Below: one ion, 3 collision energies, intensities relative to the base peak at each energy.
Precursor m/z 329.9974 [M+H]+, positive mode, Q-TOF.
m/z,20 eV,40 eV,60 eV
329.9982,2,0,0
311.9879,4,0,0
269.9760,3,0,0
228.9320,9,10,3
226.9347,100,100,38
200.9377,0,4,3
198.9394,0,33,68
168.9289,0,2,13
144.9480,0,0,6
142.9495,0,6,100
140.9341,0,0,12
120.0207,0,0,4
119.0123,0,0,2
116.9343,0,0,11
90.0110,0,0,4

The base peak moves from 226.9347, C8H4BrO3+, at the lowest energy to 142.9495, C5H4Br+, at the highest.
List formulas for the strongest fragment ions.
226.9347 C8H4BrO3+, 198.9394 C7H4BrO2+, 168.9289 C6H2BrO+, 142.9495 C5H4Br+, 140.9341 C5H2Br+
Top-ranked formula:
C12H12BrNO5
In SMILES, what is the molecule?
CC(CC(=O)O)NC(=O)c1cc2c(cc1Br)OCO2
